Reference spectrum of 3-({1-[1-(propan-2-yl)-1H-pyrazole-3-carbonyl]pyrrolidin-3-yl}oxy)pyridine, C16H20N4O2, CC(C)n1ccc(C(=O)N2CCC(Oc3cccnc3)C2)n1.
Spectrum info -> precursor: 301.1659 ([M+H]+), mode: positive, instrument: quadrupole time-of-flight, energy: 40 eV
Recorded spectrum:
strong (>30%): 95.025 [C4H3N2O+] 137.072 [C7H9N2O+]
medium (5-30%): 96.045 [C5H6NO+]
